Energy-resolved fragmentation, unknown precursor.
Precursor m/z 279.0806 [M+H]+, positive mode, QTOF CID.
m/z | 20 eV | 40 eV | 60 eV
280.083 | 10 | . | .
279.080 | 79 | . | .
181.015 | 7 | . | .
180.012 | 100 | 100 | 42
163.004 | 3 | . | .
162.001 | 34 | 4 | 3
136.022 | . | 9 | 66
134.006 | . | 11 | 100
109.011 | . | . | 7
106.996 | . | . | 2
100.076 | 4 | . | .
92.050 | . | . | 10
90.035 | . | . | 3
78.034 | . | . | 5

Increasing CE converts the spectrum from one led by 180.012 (C8H6NO2S+) to one led by 134.006 (C7H4NS+).
Fragments: 180.012 C8H6NO2S+, 162.001 C8H4NOS+, 136.022 C7H6NS+, 134.006 C7H4NS+
Formula: C13H14N2O3S
Smiles: CC(C)NC(=O)COC(=O)c1cnc2ccsc2c1
